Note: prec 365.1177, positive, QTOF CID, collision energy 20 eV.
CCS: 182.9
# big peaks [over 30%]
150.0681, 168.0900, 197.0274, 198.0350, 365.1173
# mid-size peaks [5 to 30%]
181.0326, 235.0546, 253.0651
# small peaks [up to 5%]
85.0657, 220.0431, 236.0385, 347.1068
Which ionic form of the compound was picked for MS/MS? [M+H]+. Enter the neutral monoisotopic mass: 364.1093. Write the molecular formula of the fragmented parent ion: C17H21N2O5S+. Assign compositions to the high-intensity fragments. 347.1068 C17H19N2O4S+; 253.0651 C11H13N2O3S+; 235.0546 C11H11N2O2S+; 197.0274 C9H9O3S+; 181.0326 C9H9O2S+; 168.0900 C8H12N2O2+; 150.0681 C9H10O2+; 85.0657 C5H9O+. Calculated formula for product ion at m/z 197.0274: C9H9O3S+. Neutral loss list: H2O (water) to 347.1068. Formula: C17H20N2O5S. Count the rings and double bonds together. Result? 9. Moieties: benzene ring. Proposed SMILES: O=S(Cc1noc(C2CCOCC2)n1)c1ccc2c(c1)OCCCO2. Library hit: 3-[(3,4-dihydro-2H-1,5-benzodioxepine-7-sulfinyl)methyl]-5-(oxan-4-yl)-1,2,4-oxadiazole.
